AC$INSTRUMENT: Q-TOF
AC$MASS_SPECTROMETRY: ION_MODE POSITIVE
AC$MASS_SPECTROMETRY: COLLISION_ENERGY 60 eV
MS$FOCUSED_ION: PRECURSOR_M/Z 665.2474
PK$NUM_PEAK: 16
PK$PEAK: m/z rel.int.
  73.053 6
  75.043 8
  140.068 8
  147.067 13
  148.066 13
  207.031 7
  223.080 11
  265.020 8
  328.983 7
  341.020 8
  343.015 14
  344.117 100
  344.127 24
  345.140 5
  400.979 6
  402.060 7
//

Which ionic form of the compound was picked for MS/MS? [2M+Na]+. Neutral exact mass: 321.1289. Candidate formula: C16H17F2N3O2. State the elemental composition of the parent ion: C32H34F4N6NaO4+. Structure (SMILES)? Cc1noc(C2CCN(C(=O)CCc3cccc(F)c3F)C2)n1.
